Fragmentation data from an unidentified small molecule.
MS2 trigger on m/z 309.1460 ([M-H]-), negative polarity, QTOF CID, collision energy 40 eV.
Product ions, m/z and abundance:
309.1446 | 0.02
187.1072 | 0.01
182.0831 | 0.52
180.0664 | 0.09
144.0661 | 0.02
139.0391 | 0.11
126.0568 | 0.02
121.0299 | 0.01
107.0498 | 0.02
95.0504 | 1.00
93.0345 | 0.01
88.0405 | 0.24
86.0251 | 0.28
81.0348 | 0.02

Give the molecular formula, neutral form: C15H22N2O5. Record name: 2-({[4-(4,5-dimethylfuran-2-carbonyl)morpholin-2-yl]methyl}(methyl)amino)acetic acid. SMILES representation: Cc1cc(C(=O)N2CCOC(CN(C)CC(=O)O)C2)oc1C.
